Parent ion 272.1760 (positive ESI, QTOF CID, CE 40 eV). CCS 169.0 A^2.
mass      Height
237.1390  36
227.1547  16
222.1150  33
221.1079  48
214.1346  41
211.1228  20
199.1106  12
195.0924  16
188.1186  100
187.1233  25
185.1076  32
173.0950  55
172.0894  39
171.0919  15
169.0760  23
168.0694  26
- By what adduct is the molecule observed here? [M+H]+
- What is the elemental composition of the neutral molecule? C16H21N3O
- Structure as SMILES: CC(C)c1ccc2ncnc(NC3CC(C)(O)C3)c2c1
